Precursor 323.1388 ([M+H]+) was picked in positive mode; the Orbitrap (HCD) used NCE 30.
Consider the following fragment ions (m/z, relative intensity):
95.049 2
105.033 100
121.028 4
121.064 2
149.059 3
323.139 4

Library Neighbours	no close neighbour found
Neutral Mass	322.1317
Candidate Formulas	C19H18N2O3 (-0.7 ppm), C15H22F3O2P (+1.8 ppm), C14H18F4N2O2 (+3.4 ppm); 24 CHNOPSFCl formulas within 5 ppm
Formula	C19H18N2O3
Fragments	121.028 C7H5O2+, 105.033 C7H5O+
Diagnostic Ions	105.033 = benzoyl
Groups	amide; nitrile; benzene ring
Smiles	N#CCCN(CC1COc2ccccc2O1)C(=O)c1ccccc1
